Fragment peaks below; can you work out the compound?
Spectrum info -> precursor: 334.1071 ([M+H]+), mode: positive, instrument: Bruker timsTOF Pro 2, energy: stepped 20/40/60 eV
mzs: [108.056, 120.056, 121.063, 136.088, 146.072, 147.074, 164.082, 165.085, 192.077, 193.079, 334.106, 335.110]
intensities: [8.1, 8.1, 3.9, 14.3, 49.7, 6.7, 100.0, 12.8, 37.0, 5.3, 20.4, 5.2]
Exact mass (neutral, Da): 333.0993
Formula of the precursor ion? C15H17ClN5O2+
For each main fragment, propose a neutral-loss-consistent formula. 192.077 C9H10N3O2+, 164.082 C8H10N3O+, 146.072 C8H8N3+, 120.056 C6H6N3+, 108.056 C5H6N3+
Can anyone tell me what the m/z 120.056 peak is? C6H6N3+
Going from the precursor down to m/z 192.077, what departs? C6H7ClN2
Which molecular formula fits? C15H16ClN5O2
Unsaturation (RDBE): 10
Which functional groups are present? amide, alcohol, aniline nitrogen, pyridine, pyrrolidine, pyrimidine, aryl chloride
Give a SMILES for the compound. O=C(NCc1ccc(Cl)cn1)C1CC(O)CN1c1ccncn1
